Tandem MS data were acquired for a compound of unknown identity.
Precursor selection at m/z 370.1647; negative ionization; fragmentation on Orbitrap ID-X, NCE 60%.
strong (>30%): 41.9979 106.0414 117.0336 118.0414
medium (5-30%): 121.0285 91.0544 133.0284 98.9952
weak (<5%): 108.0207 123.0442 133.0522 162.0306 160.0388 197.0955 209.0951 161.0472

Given [M-H]-, one obtains M = 370.1647 + 1.0073 = 371.1720 Da.
Formula: C21H25NO5, -3.5 ppm, RDBE 10 (one of 30 candidates at 5 ppm).
Main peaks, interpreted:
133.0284 C8H5O2-, loss of C13H19NO3
123.0442 C7H7O2-, loss of C14H17NO3
118.0414 C8H6O-, loss of C13H18NO4
117.0336 C8H5O-, loss of C13H19NO4
106.0414 C7H6O-, loss of C14H18NO4
98.9952 C3HNO3-, loss of C18H23O2
91.0544 C7H7-, loss of C14H17NO5
41.9979 CNO-, loss of C20H24O4; cyanate
Pieces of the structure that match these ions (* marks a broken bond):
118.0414 *COc1ccc(C*)cc1
117.0336 *COc1ccc(C*)cc1
106.0414 *OCc1ccccc1
98.9952 *C(=O)NC(*)C(=O)O
State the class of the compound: Organic acids and derivatives > Carboxylic acids and derivatives > Amino acids, peptides, and analogues
This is Boc-Tyr(Bzl)-OH (C21H25NO5): CC(C)(C)OC(=O)NC(Cc1ccc(OCc2ccccc2)cc1)C(=O)O
